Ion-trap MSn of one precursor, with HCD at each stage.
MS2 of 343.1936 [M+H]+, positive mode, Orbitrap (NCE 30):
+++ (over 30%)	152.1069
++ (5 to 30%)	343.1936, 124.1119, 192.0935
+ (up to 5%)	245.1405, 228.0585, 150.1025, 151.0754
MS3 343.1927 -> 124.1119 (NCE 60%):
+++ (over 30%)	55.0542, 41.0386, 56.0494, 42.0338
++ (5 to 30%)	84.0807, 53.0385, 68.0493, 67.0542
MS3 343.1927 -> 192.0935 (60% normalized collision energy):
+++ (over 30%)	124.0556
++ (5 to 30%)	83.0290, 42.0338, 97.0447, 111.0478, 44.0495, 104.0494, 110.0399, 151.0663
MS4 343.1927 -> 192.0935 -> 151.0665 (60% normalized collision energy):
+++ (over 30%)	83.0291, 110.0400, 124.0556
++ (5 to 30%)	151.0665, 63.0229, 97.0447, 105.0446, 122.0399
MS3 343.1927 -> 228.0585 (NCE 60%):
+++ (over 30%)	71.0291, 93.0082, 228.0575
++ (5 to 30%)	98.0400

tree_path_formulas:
C19H24FN4O+ -(C11H10FN3O)-> C8H14N+
C19H24FN4O+ -(C9H13NO)-> C10H11FN3+ -(C2H3N)-> C8H8FN2+
C19H24FN4O+ -(C7H17N)-> C12H7FN3O+
Question: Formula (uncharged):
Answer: C19H23FN4O
Question: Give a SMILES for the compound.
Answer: Cc1cc(NC(=O)C2CCN(C3CC3)CC2)n(-c2ccccc2F)n1
Question: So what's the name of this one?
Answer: 1-cyclopropyl-N-[1-(2-fluorophenyl)-3-methyl-1H-pyrazol-5-yl]piperidine-4-carboxamide
